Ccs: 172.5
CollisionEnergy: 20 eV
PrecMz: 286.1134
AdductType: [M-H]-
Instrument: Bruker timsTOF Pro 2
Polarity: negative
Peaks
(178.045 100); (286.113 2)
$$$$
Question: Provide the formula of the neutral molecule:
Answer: C14H17N5S
Question: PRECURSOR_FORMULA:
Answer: C14H16N5S-
Question: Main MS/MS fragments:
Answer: 178.045 C8H8N3S-
Question: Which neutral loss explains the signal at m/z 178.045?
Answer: C6H8N2
Question: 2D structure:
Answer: Cc1n[nH]c(CNc2nc(CC)nc3sccc23)c1C
